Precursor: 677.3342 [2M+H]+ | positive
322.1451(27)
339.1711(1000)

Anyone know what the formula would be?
C20H22N2O3
Assign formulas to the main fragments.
339.1711 C20H23N2O3+
Annotation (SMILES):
Cc1ccccc1C1CN(C(=O)c2ccc(C(N)=O)cc2)C(C)CO1
Structure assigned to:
4-[5-methyl-2-(2-methylphenyl)morpholine-4-carbonyl]benzamide
Instrument:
Bruker timsTOF Pro 2
Energy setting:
20 eV
CCS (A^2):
250.9
